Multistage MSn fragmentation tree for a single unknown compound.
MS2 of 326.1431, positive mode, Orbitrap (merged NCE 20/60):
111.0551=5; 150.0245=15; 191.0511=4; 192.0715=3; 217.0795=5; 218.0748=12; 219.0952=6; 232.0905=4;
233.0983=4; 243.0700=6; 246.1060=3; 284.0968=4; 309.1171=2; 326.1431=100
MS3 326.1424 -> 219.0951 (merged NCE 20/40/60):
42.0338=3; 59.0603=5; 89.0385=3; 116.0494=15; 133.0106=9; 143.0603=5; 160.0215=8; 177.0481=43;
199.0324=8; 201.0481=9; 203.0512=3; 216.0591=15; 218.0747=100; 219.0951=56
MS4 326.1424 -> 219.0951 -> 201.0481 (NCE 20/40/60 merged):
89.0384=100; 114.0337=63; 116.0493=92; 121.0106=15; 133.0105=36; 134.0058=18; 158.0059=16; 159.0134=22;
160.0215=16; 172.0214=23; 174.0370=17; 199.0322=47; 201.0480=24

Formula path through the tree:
C17H20N5S+ -(C5H5N3)-> C12H15N2S+ -(CH6)-> C11H9N2S+
Q: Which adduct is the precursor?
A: [M+H]+
Q: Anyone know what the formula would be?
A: C17H19N5S
Q: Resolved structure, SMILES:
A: N(Cc1cnccn1)c1nc(C)nc2sc3c(c12)CCC(C)C3
